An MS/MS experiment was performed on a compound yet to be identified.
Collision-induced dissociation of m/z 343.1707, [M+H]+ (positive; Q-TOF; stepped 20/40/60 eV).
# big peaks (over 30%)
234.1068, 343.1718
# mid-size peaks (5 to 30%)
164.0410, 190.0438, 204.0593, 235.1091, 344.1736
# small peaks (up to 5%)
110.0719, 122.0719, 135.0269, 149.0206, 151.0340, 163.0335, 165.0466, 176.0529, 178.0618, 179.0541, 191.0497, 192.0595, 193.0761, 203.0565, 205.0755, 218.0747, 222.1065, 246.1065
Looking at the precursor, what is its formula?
C17H23N6S+
Molecular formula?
C17H22N6S
Degree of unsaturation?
10
Assigned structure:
Cc1nc(N2CC(c3n[nH]c(C)n3)C2)c2c(CC(C)C)csc2n1
